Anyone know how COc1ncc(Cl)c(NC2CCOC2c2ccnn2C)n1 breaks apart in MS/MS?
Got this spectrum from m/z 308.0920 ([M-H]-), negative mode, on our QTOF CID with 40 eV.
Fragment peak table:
   mass/charge      INTENSITY
        81.047             18
       107.013             46
       122.035              7
       125.986              3
       142.989              5
       158.013            100
       181.005              5
       198.043              3
       308.093              4
